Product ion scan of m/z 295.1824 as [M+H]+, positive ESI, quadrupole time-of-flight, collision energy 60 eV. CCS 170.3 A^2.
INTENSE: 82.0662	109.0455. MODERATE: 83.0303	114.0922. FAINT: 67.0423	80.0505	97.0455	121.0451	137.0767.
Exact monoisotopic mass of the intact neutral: 294.1744. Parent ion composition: C16H24FN2O2+. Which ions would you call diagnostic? 109.0455 = fluorobenzyl. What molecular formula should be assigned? C16H23FN2O2. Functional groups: amide; methoxy; tertiary amine; benzene ring; pyrrolidine; aryl fluoride. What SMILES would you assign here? COC1CC(C(=O)NC(C)(C)c2ccc(F)cc2)N(C)C1.
